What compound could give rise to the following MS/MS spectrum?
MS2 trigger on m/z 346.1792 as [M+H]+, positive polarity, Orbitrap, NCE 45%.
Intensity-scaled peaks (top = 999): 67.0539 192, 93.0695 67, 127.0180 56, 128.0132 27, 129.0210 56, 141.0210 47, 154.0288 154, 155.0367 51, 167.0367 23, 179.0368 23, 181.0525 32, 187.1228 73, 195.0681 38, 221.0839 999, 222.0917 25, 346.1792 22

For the [M+H]+ case the neutral comes to 346.1792 - 1.0073 = 345.1719 Da.
My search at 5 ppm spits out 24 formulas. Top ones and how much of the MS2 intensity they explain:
C18H24ClN5 -0.3 ppm, 100%
C16H20FN7O +1.7 ppm, 100%
C23H23NO2 -2.8 ppm, 96%
C14H25FN5O2P -3.1 ppm, 99%
Equal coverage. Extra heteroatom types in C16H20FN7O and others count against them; C18H24ClN5 stands (-0.3 ppm, RDBE 9).
Taking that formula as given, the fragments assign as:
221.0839 C12H14ClN2+, loss of C6H11N3
195.0681 C10H12ClN2+, loss of C8H13N3
187.1228 C12H15N2+, loss of C6H10ClN3
155.0367 C7H8ClN2+, loss of C11H17N3
154.0288 C7H7ClN2+, loss of C11H18N3
141.0210 C6H6ClN2+, loss of C12H19N3
129.0210 C5H6ClN2+, loss of C13H19N3
93.0695 C7H9+, loss of C11H16ClN5
67.0539 C5H7+, loss of C13H18ClN5
Which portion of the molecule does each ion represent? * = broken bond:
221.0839 *C1CC2CCC(C1)N2c1ccncc1Cl
187.1228 *c1cnccc1N1C2CCC1CC(*)C2
129.0210 *N(*)c1ccncc1Cl
It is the C18H24ClN5 compound drawn as CC(C)(C)c1cn(C2CC3CCC(C2)N3c2ccncc2Cl)nn1.
